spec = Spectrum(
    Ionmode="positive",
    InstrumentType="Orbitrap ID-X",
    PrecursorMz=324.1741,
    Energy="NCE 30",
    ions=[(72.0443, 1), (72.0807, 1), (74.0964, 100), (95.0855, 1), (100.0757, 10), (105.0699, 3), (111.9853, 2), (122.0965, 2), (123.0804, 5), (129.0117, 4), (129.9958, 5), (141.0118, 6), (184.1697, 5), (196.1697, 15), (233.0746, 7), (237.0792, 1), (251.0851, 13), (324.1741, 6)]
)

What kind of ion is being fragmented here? [M+H]+
Precursor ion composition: C16H26N3O2S+
Which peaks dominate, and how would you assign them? 251.0851 C12H15N2O2S+; 196.1697 C12H22NO+; 74.0964 C4H12N+
What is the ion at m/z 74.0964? C4H12N+
Based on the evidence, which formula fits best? C16H25N3O2S
Predicted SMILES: CCN(CC)C(=O)CCC1CCN(C(=O)c2ccsn2)CC1
